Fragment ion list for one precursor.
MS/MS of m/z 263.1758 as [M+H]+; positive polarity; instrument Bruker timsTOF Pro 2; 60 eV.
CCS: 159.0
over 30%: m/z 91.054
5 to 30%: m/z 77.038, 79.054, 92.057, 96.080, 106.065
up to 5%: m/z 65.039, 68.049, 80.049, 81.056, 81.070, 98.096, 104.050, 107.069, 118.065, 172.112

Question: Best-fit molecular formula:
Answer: C15H22N2O2
Question: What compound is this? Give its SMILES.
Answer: C1CCC(COC)CN1C(=O)C(N)c1ccccc1
Question: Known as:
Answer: 2-amino-1-[3-(methoxymethyl)piperidin-1-yl]-2-phenylethan-1-one
